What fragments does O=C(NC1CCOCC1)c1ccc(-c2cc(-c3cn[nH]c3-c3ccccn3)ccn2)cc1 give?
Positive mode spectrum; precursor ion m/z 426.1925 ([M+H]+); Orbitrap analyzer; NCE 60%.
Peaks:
299.1304 100
325.1095 93
297.1140 68
342.1355 66
271.1241 37
296.1080 27
426.1939 19
